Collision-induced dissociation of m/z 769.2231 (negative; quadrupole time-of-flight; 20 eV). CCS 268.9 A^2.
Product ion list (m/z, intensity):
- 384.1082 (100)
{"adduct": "[2M-H]-", "formula": "C19H14F3N5O", "fragments": "384.1082 C19H13F3N5O-", "rdbe": "14"}
